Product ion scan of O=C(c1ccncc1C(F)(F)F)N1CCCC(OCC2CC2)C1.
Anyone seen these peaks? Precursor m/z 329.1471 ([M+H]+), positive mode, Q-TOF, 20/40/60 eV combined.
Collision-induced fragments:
strong (>30%): 148.038 329.147
medium (5-30%): 128.031 146.022 174.017 257.090 275.100
weak (<5%): 82.065
Collision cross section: 172.4
